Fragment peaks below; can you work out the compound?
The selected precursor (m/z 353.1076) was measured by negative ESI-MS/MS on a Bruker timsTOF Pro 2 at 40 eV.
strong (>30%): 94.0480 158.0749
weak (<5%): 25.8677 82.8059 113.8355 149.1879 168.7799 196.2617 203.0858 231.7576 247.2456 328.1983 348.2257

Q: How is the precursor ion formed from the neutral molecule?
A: [M-H]-
Q: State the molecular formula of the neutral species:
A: C18H18N4O2S
Q: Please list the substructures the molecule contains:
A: amide; benzene ring; pyridine; pyrazole
Q: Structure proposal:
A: Cc1c(C(=O)Nc2cccc(CS(C)=O)c2)cnn1-c1ccccn1
